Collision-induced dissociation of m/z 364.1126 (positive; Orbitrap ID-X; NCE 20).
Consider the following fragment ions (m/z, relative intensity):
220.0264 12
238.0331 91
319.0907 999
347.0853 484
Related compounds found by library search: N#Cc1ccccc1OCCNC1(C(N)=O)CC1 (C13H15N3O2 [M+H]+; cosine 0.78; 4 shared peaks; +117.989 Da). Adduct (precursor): [M+H]+. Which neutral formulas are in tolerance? C17H18FN3O3S (+0.1 ppm), C12H21F3NO6P (-1.5 ppm), C14H19F2N3O4S (-3.1 ppm), C12H13N9O5 (+3.7 ppm), C13H27Cl2NO4S (+4.2 ppm); 54 CHNOPSFCl formulas within 5 ppm. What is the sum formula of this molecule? C17H18FN3O3S. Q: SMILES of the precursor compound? CC1OCCN(C(=O)c2csc(Cc3ccccc3F)n2)C1C(N)=O.
